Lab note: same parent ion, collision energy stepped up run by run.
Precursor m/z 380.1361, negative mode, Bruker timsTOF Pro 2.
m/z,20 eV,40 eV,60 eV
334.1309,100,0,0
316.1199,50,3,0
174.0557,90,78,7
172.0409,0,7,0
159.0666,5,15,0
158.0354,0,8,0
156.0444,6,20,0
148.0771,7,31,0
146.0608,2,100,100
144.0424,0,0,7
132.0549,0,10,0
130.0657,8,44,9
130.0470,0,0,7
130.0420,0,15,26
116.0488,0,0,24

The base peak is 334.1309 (C18H16N5O2-) when the collision energy is low and 146.0608 (C9H8NO-) when it is high.
1. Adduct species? [M+HCOO]-
2. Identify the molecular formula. C18H17N5O2
3. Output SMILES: c1(-n2cc(NC(=O)NC3c4ccccc4CC3O)cn2)ccccn1
4. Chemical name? 3-(2-hydroxy-2,3-dihydro-1H-inden-1-yl)-1-[1-(pyridin-2-yl)-1H-pyrazol-4-yl]urea
